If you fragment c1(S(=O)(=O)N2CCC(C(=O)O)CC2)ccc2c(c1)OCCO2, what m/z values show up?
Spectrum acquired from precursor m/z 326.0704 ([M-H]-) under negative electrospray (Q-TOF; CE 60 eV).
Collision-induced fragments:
TALL, above 30% of base peak at m/z 199.0074 [C8H7O4S-]	135.0448 [C8H7O2-]	135.0324	124.0172	122.0247.
MEDIUM, 5-30% at m/z 214.0160	199.0147	123.0081	109.0299 [C6H5O2-]	108.0223 [C6H4O2-]	107.0142 [C6H3O2-]	94.0294 [C5H4NO-]	63.9629 [O2S-].
SHORT, below 5% at m/z 123.0115	121.0301 [C7H5O2-]	95.0124 [C5H3O2-].
